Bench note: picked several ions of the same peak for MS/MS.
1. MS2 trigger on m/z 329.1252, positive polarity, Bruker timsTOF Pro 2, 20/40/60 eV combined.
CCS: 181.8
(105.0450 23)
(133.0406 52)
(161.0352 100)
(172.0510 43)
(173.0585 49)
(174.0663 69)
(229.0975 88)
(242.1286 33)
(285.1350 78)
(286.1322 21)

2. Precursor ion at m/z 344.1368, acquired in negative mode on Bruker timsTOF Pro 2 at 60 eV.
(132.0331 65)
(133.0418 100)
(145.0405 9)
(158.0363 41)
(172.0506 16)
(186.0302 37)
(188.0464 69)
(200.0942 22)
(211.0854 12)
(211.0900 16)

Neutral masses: 345.1445 from 329.1252 as [M+H-NH3]+, 345.1441 from 344.1368 as [M-H]-.
{"formula": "C16H19N5O4", "fragments": "from the [M-H]- precursor, 188.0464 C9H6N3O2-, 186.0302 C9H4N3O2-, 172.0506 C9H6N3O-, 158.0363 C8H4N3O-, 133.0418 C7H5N2O-", "smiles": "NC(=O)C(NC(=O)c1ccc2c(c1)[nH]c(=O)n2C1CCCC1)C(N)=O", "name": "2-[(1-cyclopentyl-2-oxo-2,3-dihydro-1H-1,3-benzodiazol-5-yl)formamido]propanediamide"}
